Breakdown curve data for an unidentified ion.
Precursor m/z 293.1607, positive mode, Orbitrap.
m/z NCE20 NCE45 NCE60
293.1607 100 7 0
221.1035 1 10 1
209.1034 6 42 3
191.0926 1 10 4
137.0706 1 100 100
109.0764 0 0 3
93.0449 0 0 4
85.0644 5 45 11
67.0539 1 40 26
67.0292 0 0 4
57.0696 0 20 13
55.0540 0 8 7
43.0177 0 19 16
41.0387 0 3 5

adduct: [M+H]+
fragments: 221.1035 C10H13N4O2+, 209.1034 C9H13N4O2+, 85.0644 C5H9O+, 67.0539 C5H7+, 57.0696 C4H9+, 43.0177 C2H3O+
formula: C14H20N4O3
smiles: c1(N2CCOCC2)cc(C(=O)NCC2CCCO2)ncn1
